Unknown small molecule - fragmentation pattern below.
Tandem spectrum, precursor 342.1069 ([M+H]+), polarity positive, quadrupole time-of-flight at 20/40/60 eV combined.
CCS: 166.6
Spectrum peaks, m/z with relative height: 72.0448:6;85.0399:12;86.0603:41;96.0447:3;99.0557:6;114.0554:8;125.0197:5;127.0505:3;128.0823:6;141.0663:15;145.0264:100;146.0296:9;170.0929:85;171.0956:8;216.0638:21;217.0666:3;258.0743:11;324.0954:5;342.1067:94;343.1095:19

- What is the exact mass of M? 341.0987
- Parent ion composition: C15H15F3N3O3+
- Interpret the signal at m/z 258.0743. C12H11F3NO2+
- Give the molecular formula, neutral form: C15H14F3N3O3
- Functional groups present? amide, benzene ring, morpholine, aryl fluoride
- SMILES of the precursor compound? Cc1nnc(C2CN(C(=O)Cc3cc(F)c(F)cc3F)CCO2)o1
